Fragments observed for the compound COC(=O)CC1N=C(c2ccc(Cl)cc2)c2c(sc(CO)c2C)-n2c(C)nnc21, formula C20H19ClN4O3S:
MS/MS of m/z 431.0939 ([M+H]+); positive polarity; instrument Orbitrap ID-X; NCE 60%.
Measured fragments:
234.0699; 157 <C11H12N3OS+> / 296.0828; 161 / 305.0516; 149 / 307.0307; 98 / 315.0451; 76 <C15H12ClN4S+> / 325.0862; 104 / 328.0537; 81 / 329.0617; 209 <C16H14ClN4S+> / 341.0623; 999 <C17H14ClN4S+> / 357.0574; 498 <C17H14ClN4OS+> / 358.0647; 439 / 371.0725; 96 <C18H16ClN4OS+>
